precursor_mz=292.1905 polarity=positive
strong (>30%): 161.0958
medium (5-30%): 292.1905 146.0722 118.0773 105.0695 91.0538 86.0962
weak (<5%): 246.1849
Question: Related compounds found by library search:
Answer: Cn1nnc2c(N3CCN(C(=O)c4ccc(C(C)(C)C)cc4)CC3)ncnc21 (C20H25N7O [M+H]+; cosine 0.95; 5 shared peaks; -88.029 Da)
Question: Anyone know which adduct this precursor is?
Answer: [M+H]+
Question: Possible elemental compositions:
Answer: C17H25NO3 (-0.8 ppm), C12H26ClN5O (+2.2 ppm), C11H26N5O2P (+2.8 ppm), C10H22FN7O2 (+4.5 ppm), C14H26FNO4 (-4.7 ppm); 7 CHNOPSFCl formulas within 5 ppm
Question: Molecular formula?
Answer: C17H25NO3
Question: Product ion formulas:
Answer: 246.1849 C16H24NO+, 161.0958 C11H13O+, 146.0722 C10H10O+, 118.0773 C9H10+, 86.0962 C5H12N+
Question: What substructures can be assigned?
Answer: carboxylic acid; amide; benzene ring
Question: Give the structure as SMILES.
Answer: c1cc(C(C)(C)C)ccc1C(=O)NC(CC(C)C)C(=O)O
Question: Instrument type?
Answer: Orbitrap ID-X
Question: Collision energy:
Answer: stepped or merged NCE 15/20/60
